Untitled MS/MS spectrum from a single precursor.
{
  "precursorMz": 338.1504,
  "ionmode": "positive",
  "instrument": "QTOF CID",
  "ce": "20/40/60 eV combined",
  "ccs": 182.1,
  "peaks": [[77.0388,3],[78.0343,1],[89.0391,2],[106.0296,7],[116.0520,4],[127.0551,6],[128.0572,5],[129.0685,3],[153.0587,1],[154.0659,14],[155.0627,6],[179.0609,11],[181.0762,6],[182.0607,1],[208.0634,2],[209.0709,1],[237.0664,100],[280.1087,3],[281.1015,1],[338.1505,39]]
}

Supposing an [M+H]+ ion, M works out to 338.1504 - 1.0073 = 337.1431 Da.
50 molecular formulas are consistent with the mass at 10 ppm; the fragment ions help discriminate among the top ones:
C19H19N3O3 +1.4 ppm, 92%
C17H24NO4P -3.5 ppm, 92%
C12H16FN9O2 +6.0 ppm, 90%
Coverage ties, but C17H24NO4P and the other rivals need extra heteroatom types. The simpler C19H19N3O3 is right (+1.4 ppm; RDBE 12).
Fragment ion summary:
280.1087 C16H14N3O2+, loss of C3H6O
237.0664 C14H9N2O2+, loss of C5H11NO
181.0762 C12H9N2+, loss of C7H11NO3
179.0609 C12H7N2+, loss of C7H13NO3
155.0627 C10H7N2+, loss of C9H13NO3
For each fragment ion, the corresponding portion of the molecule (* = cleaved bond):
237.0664 *C(=O)c1cc(-c2ccco2)nn1-c1ccccc1
The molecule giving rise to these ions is CC1CN(C(=O)c2cc(-c3ccco3)nn2-c2ccccc2)CCO1 (C19H19N3O3).
Other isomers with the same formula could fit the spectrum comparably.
